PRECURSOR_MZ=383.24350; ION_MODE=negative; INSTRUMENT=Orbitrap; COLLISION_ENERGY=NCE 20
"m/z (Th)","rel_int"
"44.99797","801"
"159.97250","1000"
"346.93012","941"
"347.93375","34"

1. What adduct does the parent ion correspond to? [M+HCOO]-
2. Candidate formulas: C20H34O4 (-1.2 ppm), C15H35ClN4O2 (+1.3 ppm), C17H35FO5 (-4.6 ppm); 9 CHNOPSFCl formulas within 5 ppm
3. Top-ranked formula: C20H34O4
